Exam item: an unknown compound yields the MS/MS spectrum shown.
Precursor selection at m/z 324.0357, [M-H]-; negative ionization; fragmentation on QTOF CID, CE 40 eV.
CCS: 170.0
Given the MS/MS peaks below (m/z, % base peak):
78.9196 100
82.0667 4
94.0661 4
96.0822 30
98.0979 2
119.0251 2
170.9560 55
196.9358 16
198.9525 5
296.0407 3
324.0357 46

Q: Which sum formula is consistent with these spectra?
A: C13H16BrN3O2
Q: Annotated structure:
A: CC1CCC(C)N1C(=O)C(=O)Nc1cncc(Br)c1
Q: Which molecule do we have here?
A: N-(5-bromopyridin-3-yl)-2-(2,5-dimethylpyrrolidin-1-yl)-2-oxoacetamide
